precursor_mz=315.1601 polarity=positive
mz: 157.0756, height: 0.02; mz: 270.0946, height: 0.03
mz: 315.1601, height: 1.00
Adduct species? [M+H]+
Neutral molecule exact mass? 314.1531
Formulas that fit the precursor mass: C13H28Cl2N2O2 (+0.1 ppm), C20H18N4 (-1.0 ppm), C9H20F2N6O4 (+4.5 ppm); 19 CHNOPSFCl formulas within 5 ppm
State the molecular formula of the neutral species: C20H18N4
Give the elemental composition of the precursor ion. C20H19N4+
Which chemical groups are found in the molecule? benzene ring; pyridine; imidazole
SMILES: Cc1nc2ccccc2n1C1CN(c2ccnc3ccccc23)C1
MS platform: Orbitrap ID-X
Collision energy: NCE 20
